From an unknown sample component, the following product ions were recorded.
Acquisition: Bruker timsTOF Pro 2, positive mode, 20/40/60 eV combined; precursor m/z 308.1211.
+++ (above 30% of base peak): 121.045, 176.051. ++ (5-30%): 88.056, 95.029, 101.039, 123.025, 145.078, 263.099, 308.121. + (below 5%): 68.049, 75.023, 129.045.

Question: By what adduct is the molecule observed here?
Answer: [M+H]+
Question: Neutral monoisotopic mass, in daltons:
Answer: 307.1132
Question: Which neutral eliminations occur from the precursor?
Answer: CH3NO (formamide (or NH3 + CO)) to 263.099
Question: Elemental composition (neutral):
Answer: C15H15F2N3O2
Question: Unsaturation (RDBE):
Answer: 9
Question: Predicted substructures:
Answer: amide; tertiary amine; benzene ring; pyrrolidine; aryl fluoride
Question: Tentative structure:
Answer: NC(=O)C1CC(F)CN1Cc1ncc(-c2cccc(F)c2)o1
